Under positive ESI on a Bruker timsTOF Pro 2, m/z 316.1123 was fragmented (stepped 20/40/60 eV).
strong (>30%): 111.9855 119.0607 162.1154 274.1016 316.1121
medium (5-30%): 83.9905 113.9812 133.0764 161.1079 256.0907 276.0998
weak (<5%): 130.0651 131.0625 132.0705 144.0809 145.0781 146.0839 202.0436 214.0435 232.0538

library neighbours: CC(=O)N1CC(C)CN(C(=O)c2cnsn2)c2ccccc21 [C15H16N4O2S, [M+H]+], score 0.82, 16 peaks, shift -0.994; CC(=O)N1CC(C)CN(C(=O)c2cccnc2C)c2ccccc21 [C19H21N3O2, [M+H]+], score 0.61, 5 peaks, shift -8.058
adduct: [M+H]+
candidate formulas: C16H17N3O2S (+2.8 ppm), C10H19F2N3O4S (-4.5 ppm), C12H17N3O7 (-5.2 ppm), C12H23ClFNO3S (-6.7 ppm); 49 CHNOPSFCl formulas within 10 ppm
formula: C16H17N3O2S
smiles: CC(=O)N1CC(C)CN(C(=O)c2cscn2)c2ccccc21
